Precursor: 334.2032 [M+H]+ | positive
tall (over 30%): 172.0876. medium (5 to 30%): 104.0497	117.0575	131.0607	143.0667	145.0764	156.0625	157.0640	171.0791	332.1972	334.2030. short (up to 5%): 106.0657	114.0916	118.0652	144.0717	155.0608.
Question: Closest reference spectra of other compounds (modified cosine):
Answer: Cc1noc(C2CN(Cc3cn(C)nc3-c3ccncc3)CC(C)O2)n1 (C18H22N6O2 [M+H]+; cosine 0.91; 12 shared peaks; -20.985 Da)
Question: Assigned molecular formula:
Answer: C20H23N5
Question: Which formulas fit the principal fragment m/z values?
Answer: 172.0876 C10H10N3+, 171.0791 C10H9N3+, 157.0640 C9H7N3+, 155.0608 C10H7N2+, 145.0764 C9H9N2+, 118.0652 C8H8N+, 117.0575 C8H7N+
Question: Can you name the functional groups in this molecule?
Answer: primary amine, tertiary amine, benzene ring, pyridine, pyrrolidine, pyrazole
Question: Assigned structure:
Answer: Cn1cc(CN2CC(N)C(c3ccccc3)C2)c(-c2ccncc2)n1
Question: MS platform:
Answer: Bruker timsTOF Pro 2
Question: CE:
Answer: 20/40/60 eV combined
Question: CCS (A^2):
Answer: 183.0
